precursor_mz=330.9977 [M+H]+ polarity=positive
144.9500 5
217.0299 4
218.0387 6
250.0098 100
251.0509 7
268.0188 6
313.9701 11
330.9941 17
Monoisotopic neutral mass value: 329.9900
Formula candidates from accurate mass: C8H14Cl2F2O5S (-0.9 ppm), C12H11ClN2O3S2 (+1.4 ppm), C11H13Cl2FO4S (+2.6 ppm); 112 CHNOPSFCl formulas within 10 ppm
Proposed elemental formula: C12H11ClN2O3S2
Assign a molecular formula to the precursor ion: C12H12ClN2O3S2+
Identify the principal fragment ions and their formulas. 313.9701 C12H9ClNO3S2+; 250.0098 C12H9ClNOS+; 144.9500 C5H2ClOS+
So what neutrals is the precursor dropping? H3N (ammonia) to 313.9701
Which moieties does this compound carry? amide; sulfonamide; benzene ring; thiophene; aryl chloride
Give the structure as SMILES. c1c(NC(=O)c2sccc2Cl)ccc(C)c1S(N)(=O)=O
Instrument: Bruker timsTOF Pro 2
Which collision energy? 20 eV
CCS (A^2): 231.6
